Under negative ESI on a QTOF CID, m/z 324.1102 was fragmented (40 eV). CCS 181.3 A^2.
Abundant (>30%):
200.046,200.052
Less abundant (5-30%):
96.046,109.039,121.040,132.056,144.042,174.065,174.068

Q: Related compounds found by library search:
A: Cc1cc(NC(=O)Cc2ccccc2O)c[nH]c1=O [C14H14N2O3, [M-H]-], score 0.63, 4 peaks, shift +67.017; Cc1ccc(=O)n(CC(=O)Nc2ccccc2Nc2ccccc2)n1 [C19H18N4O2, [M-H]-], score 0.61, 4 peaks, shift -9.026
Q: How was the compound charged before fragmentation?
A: [M-H]-
Q: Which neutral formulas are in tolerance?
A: C16H15N5O3 (0.0 ppm), C8H17ClFN9O2 (-0.9 ppm), C13H19ClF3N3O (+1.9 ppm); 44 CHNOPSFCl formulas within 10 ppm
Q: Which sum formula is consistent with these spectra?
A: C16H15N5O3
Q: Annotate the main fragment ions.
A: 200.046 C10H6N3O2-, 174.068 C9H8N3O-, 121.040 C6H5N2O-
Q: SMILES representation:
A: Cc1ccc(=O)n(Cc2nc(CC(=O)Nc3ccccc3)no2)n1
